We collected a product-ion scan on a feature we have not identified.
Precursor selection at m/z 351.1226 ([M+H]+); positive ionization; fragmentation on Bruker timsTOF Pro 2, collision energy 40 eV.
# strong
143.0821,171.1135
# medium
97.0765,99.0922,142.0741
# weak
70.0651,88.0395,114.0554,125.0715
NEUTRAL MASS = 350.1146
PRECURSOR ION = C16H20ClN4O3+
FRAGMENTS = 171.1135 C8H15N2O2+; 143.0821 C6H11N2O2+; 97.0765 C5H9N2+
FORMULA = C16H19ClN4O3
RDBE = 9
GROUPS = tertiary amine, carbamate, benzene ring, piperazine, pyrimidine, aryl chloride
SMILES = CCOC(=O)N1CCN(Cc2nc3ccc(Cl)cc3c(=O)[nH]2)CC1
NAME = ethyl 4-[(6-chloro-4-oxo-3,4-dihydroquinazolin-2-yl)methyl]piperazine-1-carboxylate
